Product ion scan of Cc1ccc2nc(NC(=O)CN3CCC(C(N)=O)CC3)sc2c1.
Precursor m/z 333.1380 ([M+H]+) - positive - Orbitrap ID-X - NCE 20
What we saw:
  333.138 | 100
  316.112 | 8
  288.117 | 20
  169.097 | 4
  165.048 | 5
  141.102 | 91
